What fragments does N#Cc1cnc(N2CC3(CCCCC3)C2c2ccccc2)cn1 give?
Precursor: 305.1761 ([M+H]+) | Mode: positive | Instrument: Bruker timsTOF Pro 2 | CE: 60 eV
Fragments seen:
76.0065 2.2; 77.0140 79.2; 79.0298 29.8; 91.0548 10.4; 93.0326 8.3; 94.0403 2.1; 104.0249 78.1; 106.0405 100.0; 115.0548 3.8; 117.0705 2.2; 128.0627 3.3; 132.0569 2.4; 133.0514 69.6
Ion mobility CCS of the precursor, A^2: 178.8
